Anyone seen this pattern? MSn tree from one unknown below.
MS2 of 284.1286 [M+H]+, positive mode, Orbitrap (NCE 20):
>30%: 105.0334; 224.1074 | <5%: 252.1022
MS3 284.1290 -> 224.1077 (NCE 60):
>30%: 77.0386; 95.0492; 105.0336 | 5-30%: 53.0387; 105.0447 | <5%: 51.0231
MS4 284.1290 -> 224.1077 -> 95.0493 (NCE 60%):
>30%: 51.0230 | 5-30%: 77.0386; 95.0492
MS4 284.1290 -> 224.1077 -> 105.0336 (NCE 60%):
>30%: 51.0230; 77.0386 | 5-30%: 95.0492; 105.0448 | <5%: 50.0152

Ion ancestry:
C17H18NO3+ -(C2H4O2)-> C15H14NO+ -(C8H9N)-> C7H5O+
Formula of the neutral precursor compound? C17H17NO3. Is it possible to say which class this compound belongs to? Organic acids and derivatives > Carboxylic acids and derivatives > Amino acids, peptides, and analogues. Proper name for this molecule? N-Benzoyl-L-Phenylalanine Methyl Ester. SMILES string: COC(=O)C(Cc1ccccc1)NC(=O)c1ccccc1.
